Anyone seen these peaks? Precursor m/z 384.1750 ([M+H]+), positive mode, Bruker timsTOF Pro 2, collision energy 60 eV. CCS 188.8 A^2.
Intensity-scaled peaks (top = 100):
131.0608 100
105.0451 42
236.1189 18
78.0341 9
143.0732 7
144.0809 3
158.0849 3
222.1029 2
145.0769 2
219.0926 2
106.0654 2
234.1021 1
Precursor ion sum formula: C21H26N3O2S+. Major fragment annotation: 236.1189 C15H14N3+, 131.0608 C8H7N2+. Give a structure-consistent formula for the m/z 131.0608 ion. C8H7N2+. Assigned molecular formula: C21H25N3O2S. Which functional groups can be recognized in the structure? aniline nitrogen, benzene ring, pyridine, imidazole. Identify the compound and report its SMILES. C1CCCC(S(=O)(=O)Cc2cccc(NCc3cn4ccccc4n3)c2)C1.
